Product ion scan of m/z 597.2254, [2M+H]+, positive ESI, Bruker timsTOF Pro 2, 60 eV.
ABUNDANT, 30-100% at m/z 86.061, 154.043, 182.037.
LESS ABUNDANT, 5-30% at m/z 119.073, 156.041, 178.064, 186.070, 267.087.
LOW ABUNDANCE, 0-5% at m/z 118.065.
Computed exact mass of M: 298.1084. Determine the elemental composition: C14H19ClN2O3. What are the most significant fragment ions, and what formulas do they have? 186.070 C9H13ClNO+, 182.037 C9H9ClNO+, 154.043 C8H9ClN+, 119.073 C8H9N+, 118.065 C8H8N+, 86.061 C4H8NO+. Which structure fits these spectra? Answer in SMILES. COC(CNC(=O)C1COCCN1)c1ccccc1Cl.
